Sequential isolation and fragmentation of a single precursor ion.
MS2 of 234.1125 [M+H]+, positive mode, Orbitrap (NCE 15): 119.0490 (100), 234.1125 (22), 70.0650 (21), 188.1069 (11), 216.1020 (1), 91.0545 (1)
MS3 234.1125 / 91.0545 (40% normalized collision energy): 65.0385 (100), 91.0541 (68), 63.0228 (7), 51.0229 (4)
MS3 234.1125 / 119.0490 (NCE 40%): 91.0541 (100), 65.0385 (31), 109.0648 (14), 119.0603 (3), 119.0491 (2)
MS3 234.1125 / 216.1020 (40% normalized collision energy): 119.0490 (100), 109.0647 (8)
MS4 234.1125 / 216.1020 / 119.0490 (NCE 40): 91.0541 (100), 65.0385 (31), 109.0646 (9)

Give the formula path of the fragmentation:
C13H16NO3+, minus C6H9NO3 gives C7H7+
C13H16NO3+, minus C5H9NO2 gives C8H7O+
C13H16NO3+, minus H2O gives C13H14NO2+, minus C5H7NO gives C8H7O+
Question: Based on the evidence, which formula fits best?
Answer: C13H15NO3
Question: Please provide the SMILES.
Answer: Cc1cccc(C(=O)N2CCCC2C(=O)O)c1
